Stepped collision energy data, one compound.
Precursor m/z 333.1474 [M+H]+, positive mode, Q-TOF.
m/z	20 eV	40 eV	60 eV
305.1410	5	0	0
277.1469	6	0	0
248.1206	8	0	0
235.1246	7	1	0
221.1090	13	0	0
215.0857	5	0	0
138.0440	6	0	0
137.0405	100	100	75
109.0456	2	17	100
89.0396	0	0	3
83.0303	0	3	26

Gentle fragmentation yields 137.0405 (C8H6FO+) as the main ion, while stronger fragmentation makes 109.0456 (C7H6F+) the main ion.
Fragment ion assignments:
221.1090 C12H14FN2O+; 137.0405 C8H6FO+; 109.0456 C7H6F+
Molecular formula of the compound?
C15H17FN6O2
Canonical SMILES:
Cc1cccc(C(=O)N2CCN(C(=O)Cn3cnnn3)CC2)c1F
